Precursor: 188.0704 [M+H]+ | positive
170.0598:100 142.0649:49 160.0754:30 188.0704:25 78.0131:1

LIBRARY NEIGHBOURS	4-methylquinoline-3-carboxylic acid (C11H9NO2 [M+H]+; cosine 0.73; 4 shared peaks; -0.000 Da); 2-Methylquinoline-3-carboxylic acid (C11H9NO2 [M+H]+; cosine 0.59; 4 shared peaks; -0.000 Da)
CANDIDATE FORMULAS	C11H9NO2 (-1.1 ppm), C6H10ClN5 (+3.5 ppm)
FORMULA	C11H9NO2
FRAGMENTS	170.0598 C11H8NO+, 160.0754 C10H10NO+, 142.0649 C10H8N+
NEUTRAL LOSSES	H2O (water) to 170.0598; CO (carbon monoxide) to 160.0754; CH2O2 (formic acid (or H2O + CO)) to 142.0649
RDBE	8
SMILES	O=C(O)Cc1cccc2cccnc12
NAME	Quinolin-8-yl-acetic acid
INSTRUMENT	Orbitrap ID-X
COLLISION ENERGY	NCE 20
